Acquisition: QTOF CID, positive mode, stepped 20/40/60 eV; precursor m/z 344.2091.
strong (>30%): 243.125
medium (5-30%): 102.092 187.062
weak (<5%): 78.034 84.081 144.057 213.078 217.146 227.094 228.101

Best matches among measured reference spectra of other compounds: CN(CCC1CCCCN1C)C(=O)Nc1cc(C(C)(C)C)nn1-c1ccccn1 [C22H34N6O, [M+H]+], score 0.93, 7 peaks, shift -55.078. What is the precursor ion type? [M+H]+. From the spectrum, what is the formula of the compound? C18H25N5O2. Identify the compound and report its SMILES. CC(C)(C)c1cc(NC(=O)N2CCCC2CO)n(-c2ccccn2)n1.
